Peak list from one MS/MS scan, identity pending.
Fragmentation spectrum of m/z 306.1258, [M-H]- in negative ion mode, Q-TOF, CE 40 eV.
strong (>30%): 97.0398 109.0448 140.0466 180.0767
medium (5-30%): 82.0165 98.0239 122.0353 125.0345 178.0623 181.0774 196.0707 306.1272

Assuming [M-H]-, subtracting the adduct gives 306.1258 + 1.0073 = 307.1331 Da for the neutral.
Taking C15H18FN3O3 from the 32 candidates at 10 ppm (-0.5 ppm error, RDBE 8).
Which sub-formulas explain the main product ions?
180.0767 C8H10N3O2-, loss of C7H7FO
140.0466 C5H6N3O2-, loss of C10H11FO
122.0353 C5H4N3O-, loss of C10H13FO2
109.0448 C7H6F-, loss of C8H11N3O3
98.0239 C4H4NO2-, loss of C11H13FN2O
97.0398 C4H5N2O-, loss of C11H12FNO2
82.0165 C3H2N2O-, loss of C12H15FNO2
Fragmentation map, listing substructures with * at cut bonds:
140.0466 *NC(=O)c1cc(O)n(C)n1
122.0353 *NC(=O)c1cc(*)n(C)n1
109.0448 *Cc1ccccc1F
98.0239 *C(=O)NC(*)(C)CO
With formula C15H18FN3O3, the structure that explains the spectrum is Cn1nc(C(=O)NC(C)(CO)Cc2ccccc2F)cc1O.
